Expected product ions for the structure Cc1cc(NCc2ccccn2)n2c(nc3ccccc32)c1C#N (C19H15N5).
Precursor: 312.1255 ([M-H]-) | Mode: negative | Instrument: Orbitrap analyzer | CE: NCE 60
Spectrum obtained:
|质荷比|相对强度|
|:---|:---|
|168.056|16|
|193.063|100|
|206.071|52|
|220.074|19|
